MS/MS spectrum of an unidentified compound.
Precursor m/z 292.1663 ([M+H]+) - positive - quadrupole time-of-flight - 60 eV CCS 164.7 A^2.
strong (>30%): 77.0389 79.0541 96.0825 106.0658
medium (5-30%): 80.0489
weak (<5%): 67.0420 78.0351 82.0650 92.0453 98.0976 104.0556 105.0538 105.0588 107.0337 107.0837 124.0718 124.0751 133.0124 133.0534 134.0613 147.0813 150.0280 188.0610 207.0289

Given [M+H]+, one obtains M = 292.1663 - 1.0073 = 291.1590 Da.
My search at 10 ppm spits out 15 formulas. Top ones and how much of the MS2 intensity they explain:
C15H21N3O3 +2.5 ppm, 98%
C9H22N7O2P +6.1 ppm, 97%
C8H18FN9O2 +7.8 ppm, 97%
C10H19F2N7O -9.9 ppm, 95%
Best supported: C15H21N3O3, mass error +2.5 ppm, RDBE 7.
Main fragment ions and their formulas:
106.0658 C7H8N+, loss of C8H14N2O3
105.0588 C7H7N+, loss of C8H15N2O3
96.0825 C6H10N+, loss of C9H12N2O3
82.0650 C5H8N+, loss of C10H14N2O3
80.0489 C5H6N+, loss of C10H16N2O3
79.0541 C6H7+, loss of C9H15N3O3
77.0389 C6H5+, loss of C9H17N3O3
Verdict: 2-[1-(2-cyclopropyl-1H-pyrrole-3-carbonyl)-3-hydroxypiperidin-3-yl]acetamide, formula C15H21N3O3, SMILES c1cc(C(=O)N2CCCC(O)(CC(N)=O)C2)c(C2CC2)[nH]1.
